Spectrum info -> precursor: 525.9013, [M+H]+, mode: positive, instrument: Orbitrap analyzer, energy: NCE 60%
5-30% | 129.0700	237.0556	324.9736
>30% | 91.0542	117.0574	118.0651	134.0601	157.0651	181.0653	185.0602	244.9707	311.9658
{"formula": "C15H13I2NO4", "fragments": "311.9658 C12H9IO2+, 244.9707 C8H8IN+, 134.0601 C8H8NO+, 118.0651 C8H8N+, 91.0542 C7H7+", "diagnostic_ions": "91.0542 = benzyl/tropylium", "class": "Amino acids, peptides, and analogues", "np_class": "Amino acids and Peptides; Small peptides", "groups": "carboxylic acid; phenol; primary amine; benzene ring", "smiles": "NC(Cc1ccc(Oc2ccc(O)c(I)c2)c(I)c1)C(=O)O", "name": "3,3'-Diiodo-L-thyronine", "reported_from": "Homo sapiens"}
